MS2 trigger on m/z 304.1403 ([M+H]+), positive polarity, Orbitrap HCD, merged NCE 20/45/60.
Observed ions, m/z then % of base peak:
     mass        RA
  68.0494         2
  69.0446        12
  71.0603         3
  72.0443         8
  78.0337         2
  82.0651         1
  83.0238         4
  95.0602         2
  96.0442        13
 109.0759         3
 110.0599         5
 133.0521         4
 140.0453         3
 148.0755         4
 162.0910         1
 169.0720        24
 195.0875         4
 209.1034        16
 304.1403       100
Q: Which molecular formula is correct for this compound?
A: C14H17N5O3
Q: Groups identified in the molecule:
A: methoxy, aniline nitrogen, pyridine
Q: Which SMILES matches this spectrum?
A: COc1nc(OC)nc(N2CC(COc3cccnc3)C2)n1
